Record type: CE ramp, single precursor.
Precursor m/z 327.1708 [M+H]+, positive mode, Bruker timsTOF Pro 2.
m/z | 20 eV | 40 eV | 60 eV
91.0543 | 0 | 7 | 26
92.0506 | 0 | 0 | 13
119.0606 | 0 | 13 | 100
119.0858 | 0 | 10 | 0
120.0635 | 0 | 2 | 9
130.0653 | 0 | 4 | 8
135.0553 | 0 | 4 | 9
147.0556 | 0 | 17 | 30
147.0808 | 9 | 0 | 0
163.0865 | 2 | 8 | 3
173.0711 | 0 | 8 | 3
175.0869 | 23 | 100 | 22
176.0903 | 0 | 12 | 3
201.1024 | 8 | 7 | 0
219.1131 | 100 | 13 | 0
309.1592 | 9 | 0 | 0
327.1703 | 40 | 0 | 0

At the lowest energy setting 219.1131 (C12H15N2O2+) is the base peak; at the highest, 119.0606 (C7H7N2+) is.
Fragments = 219.1131 C12H15N2O2+, 175.0869 C10H11N2O+, 147.0556 C8H7N2O+, 119.0858 C9H11+, 119.0606 C7H7N2+, 91.0543 C7H7+
Formula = C19H22N2O3
Smiles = CCn1c(=O)n(CC(O)COc2cccc(C)c2)c2ccccc21
Name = 1-ethyl-3-[2-hydroxy-3-(3-methylphenoxy)propyl]-2,3-dihydro-1H-1,3-benzodiazol-2-one
